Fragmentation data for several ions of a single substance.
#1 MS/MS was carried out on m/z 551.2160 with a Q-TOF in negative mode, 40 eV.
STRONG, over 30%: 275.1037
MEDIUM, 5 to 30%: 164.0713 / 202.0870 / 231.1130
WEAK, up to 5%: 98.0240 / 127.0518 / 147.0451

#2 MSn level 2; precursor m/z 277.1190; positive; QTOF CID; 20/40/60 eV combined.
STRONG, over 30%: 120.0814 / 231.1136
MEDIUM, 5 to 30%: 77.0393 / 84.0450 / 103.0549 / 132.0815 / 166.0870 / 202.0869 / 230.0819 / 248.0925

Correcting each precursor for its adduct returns 276.1116 from 551.2160 as [2M-H]-; 276.1117 from 277.1190 as [M+H]+.
Q: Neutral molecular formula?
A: C14H16N2O4
Q: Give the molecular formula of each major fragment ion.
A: from the [2M-H]- precursor, 275.1037 C14H15N2O4-; 231.1130 C13H15N2O2-; 202.0870 C12H12NO2-; 164.0713 C9H10NO2-
Q: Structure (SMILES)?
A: O=C1CC(C(=O)NC(Cc2ccccc2)C(=O)O)CN1
